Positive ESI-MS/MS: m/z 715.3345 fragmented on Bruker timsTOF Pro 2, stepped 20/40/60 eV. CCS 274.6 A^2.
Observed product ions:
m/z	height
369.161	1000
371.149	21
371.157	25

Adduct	[2M+Na]+
Neutral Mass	346.1715
Formula	C19H26N2O2S
Precursor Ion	C38H52N4NaO4S2+
Fragments	369.161 C19H26N2NaO2S+
